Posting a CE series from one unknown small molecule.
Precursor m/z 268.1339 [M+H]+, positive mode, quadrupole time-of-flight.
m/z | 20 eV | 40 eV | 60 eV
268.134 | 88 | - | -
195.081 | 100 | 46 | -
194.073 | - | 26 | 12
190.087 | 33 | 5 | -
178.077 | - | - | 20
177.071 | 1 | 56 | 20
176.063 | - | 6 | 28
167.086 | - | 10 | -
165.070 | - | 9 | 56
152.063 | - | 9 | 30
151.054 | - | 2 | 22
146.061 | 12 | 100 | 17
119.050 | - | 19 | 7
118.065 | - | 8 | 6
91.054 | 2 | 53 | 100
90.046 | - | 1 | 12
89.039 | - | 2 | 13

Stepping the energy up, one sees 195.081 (C14H11O+) lose its lead to 91.054 (C7H7+).
Question: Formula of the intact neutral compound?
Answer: C17H17NO2
Question: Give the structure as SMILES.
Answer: O=C(c1ccccc1Cc1ccccc1)N1CC(O)C1
Question: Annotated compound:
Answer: 1-(2-benzylbenzoyl)azetidin-3-ol
